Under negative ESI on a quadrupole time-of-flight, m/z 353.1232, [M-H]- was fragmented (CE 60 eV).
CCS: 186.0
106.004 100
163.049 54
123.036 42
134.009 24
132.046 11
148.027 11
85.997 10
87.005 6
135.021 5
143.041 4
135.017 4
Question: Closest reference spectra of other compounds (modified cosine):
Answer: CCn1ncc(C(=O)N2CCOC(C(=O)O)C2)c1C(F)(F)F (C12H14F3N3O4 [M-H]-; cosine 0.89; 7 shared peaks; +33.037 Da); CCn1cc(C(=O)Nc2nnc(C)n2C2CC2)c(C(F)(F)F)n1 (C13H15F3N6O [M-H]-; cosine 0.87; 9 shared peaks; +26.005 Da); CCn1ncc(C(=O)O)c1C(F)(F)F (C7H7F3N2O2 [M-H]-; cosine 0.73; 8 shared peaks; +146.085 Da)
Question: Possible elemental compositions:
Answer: C16H17F3N4O2 (+0.3 ppm), C15H24F2O5S (-2.2 ppm), C10H22N6O6S (-4.7 ppm), C18H24ClFN2S (-7.9 ppm), C11H15F5N8 (-9.9 ppm); 82 CHNOPSFCl formulas within 10 ppm
Question: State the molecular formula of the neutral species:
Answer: C16H17F3N4O2
Question: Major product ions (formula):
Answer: 163.049 C6H6F3N2-, 148.027 C5H3F3N2-, 143.041 C6H5F2N2-, 134.009 C4HF3N2-, 123.036 C6H4FN2-
Question: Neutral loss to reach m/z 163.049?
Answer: C10H10N2O2
Question: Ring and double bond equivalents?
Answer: 9
Question: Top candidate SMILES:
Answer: CCn1cc(C(=O)Nc2cc(C(=O)NC)ccc2C)c(C(F)(F)F)n1
Question: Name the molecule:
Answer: 1-ethyl-N-[2-methyl-5-(methylcarbamoyl)phenyl]-3-(trifluoromethyl)-1H-pyrazole-4-carboxamide
